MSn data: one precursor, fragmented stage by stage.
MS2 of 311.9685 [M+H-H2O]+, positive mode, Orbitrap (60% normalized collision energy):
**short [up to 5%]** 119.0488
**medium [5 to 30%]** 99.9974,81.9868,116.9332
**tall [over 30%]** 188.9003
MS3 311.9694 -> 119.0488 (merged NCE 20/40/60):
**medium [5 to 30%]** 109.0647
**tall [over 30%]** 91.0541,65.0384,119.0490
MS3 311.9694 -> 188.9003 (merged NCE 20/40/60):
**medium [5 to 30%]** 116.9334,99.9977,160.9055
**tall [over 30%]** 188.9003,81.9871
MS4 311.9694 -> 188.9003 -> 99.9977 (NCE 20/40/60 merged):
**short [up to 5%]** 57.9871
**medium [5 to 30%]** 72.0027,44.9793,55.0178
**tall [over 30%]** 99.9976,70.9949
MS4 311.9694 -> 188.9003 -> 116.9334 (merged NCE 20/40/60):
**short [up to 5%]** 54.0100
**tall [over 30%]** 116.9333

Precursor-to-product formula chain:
C12H11BrNO2S+ -(C7H9NO)-> C5H2BrOS+
formula	C12H12BrNO3S
smiles	Brc1csc(C(=O)NCC(C)(O)c2ccco2)c1
